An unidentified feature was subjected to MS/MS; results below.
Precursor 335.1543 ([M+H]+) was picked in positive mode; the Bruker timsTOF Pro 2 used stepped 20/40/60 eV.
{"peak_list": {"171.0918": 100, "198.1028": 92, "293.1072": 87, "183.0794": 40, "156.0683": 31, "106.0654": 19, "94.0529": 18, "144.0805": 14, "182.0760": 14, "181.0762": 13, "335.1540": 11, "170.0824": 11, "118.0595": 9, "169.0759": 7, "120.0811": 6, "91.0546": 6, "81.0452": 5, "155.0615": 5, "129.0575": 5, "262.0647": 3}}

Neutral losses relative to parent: C3H6 (propene) to 293.1072. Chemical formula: C16H22N4O2S. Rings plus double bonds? 8. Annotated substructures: aniline nitrogen; sulfonamide; benzene ring; pyrimidine. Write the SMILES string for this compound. Cc1ccc(S(=O)(=O)N(C)C(C)C)cc1NCc1ncccn1.
